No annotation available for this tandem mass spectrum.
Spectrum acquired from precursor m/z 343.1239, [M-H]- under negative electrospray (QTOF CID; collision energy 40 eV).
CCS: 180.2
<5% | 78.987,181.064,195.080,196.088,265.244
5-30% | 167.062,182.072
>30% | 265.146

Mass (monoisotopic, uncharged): 344.1307. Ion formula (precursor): C17H19N4O2S-. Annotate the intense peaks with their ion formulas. 265.146 C16H17N4-; 182.072 C11H8N3-; 167.062 C11H7N2-. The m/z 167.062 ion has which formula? C11H7N2-. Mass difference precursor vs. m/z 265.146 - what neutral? CH2O2S. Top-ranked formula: C17H20N4O2S. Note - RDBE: 10. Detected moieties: nitrile; sulfonamide; benzene ring; pyridine; piperidine. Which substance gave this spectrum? 4-[(1-methanesulfonylpiperidin-3-yl)amino]-8-methylquinoline-3-carbonitrile. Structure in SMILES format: Cc1cccc2c(NC3CCCN(S(C)(=O)=O)C3)c(C#N)cnc12.
